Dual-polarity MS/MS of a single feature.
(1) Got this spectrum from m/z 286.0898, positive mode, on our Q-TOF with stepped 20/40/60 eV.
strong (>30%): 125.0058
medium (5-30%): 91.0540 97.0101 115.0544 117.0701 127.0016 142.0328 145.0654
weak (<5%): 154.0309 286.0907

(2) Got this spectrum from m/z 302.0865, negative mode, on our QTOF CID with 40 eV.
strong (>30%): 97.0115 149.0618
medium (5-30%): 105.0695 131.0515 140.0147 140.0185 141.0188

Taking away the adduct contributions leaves 303.0931 from 286.0898 as [M+H-H2O]+; 303.0938 from 302.0865 as [M-H]-.
FORMULA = C16H17NO3S
FRAGMENTS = from the [M+H-H2O]+ precursor, 145.0654 C10H9O+, 125.0058 C6H5OS+, 117.0701 C9H9+, 115.0544 C9H7+, 91.0540 C7H7+
SMILES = Cc1ccc(C(=O)NCC(Cc2ccccc2)C(=O)O)s1
